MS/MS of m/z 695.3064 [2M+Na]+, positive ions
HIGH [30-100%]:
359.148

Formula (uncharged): C19H20N4O2
What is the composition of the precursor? C38H40N8NaO4+
Which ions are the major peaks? 359.148 C19H20N4NaO2+
Instrument: Bruker timsTOF Pro 2
CE: 20/40/60 eV combined
CCS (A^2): 255.1
